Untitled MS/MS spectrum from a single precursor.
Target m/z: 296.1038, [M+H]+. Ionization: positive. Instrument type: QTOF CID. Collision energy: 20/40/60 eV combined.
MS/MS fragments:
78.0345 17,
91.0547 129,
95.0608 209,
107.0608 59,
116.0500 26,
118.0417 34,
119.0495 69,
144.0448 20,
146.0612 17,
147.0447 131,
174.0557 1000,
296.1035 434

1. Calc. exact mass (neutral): 295.0957
2. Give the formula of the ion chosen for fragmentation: C16H14N3O3+
3. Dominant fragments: 174.0557 C10H8NO2+, 147.0447 C9H7O2+, 119.0495 C8H7O+, 118.0417 C6H4N3+, 107.0608 C6H7N2+, 95.0608 C5H7N2+, 91.0547 C7H7+
4. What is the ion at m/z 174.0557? C10H8NO2+
5. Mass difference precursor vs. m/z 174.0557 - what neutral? C6H6N2O
6. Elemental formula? C16H13N3O3
7. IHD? 12
8. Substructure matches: amide; imide; benzene ring; pyridine
9. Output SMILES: Cc1ccc2c(c1)C(=O)N(CC(=O)Nc1cccnc1)C2=O
